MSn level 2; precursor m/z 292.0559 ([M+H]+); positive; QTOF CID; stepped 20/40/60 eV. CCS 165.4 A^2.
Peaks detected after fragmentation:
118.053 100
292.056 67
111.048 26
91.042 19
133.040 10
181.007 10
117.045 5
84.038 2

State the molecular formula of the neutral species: C13H10FN3O2S. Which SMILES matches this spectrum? c1cc(NS(=O)(=O)c2c[nH]c3ncccc23)ccc1F.
